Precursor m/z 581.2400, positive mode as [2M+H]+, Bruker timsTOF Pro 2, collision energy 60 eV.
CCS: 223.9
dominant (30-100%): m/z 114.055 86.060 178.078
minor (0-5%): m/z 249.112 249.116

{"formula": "C14H15FN4O2", "fragments": "178.078 C9H9FN3+; 114.055 C5H8NO2+; 86.060 C4H8NO+", "groups": "amide; benzene ring; pyrazole; aryl fluoride", "smiles": "CC(=O)N(C)CC(=O)Nc1ccc(-n2cccn2)c(F)c1"}
